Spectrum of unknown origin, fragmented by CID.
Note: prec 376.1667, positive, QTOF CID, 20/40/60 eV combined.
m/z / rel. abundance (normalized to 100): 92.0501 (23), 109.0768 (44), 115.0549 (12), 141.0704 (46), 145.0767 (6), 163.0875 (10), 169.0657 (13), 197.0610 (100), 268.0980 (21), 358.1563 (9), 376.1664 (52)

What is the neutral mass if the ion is [M+H]+? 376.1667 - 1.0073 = 375.1594 Da.
Within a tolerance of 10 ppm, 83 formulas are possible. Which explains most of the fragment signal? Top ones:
C19H22FN3O4 0.0 ppm, 100%
C15H21N9OS +1.2 ppm, 100%
C13H23FN7O3P +2.7 ppm, 100%
C22H21N3O3 +3.0 ppm, 100%
Tied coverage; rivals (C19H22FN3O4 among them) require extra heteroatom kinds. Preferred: C22H21N3O3, +3.0 ppm, RDBE 14.
Key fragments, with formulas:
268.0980 C16H14NO3+, loss of C6H8N2
197.0610 C13H9O2+, loss of C9H13N3O
169.0657 C12H9O+, loss of C10H13N3O2
163.0875 C9H11N2O+, loss of C13H11NO2
141.0704 C11H9+, loss of C11H13N3O3
109.0768 C6H9N2+, loss of C16H13NO3
92.0501 C6H6N+, loss of C16H16N2O3
Confirmed: O=C(CCNC(=O)c1cccc(Oc2ccccc2)c1)NCc1ccccn1 (C22H21N3O3).
